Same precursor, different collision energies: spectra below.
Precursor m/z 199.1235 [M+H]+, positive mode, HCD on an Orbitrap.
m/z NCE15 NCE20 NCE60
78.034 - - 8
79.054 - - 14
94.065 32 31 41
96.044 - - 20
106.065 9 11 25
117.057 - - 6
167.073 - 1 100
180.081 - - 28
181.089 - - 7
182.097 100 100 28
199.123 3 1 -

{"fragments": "182.097 C13H12N+, 106.065 C7H8N+, 94.065 C6H8N+, 79.054 C6H7+", "formula": "C13H14N2", "smiles": "NC(Cc1ccccn1)c1ccccc1", "name": "Lanicemine"}
